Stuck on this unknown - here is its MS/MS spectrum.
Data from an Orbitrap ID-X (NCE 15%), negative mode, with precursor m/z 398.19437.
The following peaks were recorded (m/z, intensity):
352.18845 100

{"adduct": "[M+HCOO]-", "neutral_losses": "CH2O2 (formic acid from the adduct) to 352.18845", "formula": "C18H23N7O", "smiles": "CCc1c(C(=O)Nc2cccc(-c3nnnn3C)c2)cnn1C(C)(C)C", "name": "1-tert-butyl-5-ethyl-N-[3-(1-methyl-1H-1,2,3,4-tetrazol-5-yl)phenyl]-1H-pyrazole-4-carboxamide"}
